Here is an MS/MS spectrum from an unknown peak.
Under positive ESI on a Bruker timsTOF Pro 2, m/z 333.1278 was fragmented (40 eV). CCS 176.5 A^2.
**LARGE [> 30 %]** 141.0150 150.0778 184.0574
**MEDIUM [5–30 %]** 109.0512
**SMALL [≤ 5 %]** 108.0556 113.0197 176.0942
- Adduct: [M+H]+
- Deduce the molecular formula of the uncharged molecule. C15H14F2N6O
- Predicted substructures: amide, aniline nitrogen, benzene ring, pyrimidine, aryl fluoride
- Assigned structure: Cc1cc(NCCNC(=O)c2ccc(F)cc2F)n2ncnc2n1
